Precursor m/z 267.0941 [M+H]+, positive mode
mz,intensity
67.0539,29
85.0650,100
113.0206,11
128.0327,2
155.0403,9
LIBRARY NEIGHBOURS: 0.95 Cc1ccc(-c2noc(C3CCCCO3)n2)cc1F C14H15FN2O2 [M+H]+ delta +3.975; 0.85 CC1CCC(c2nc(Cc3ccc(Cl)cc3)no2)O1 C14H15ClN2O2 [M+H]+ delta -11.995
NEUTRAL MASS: 266.0867
CANDIDATE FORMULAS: C13H12F2N2O2 (+0.5 ppm), C15H16ClFO (-2.1 ppm), C18H15Cl (+2.2 ppm), C11H11F5N2 (+9.7 ppm); 25 CHNOPSFCl formulas within 10 ppm
FORMULA: C13H12F2N2O2
PRECURSOR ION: C13H13F2N2O2+
SMILES: Fc1ccc(-c2noc(C3CCCCO3)n2)cc1F
INSTRUMENT: Bruker timsTOF Pro 2
COLLISION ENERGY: 40 eV
CCS: 156.5
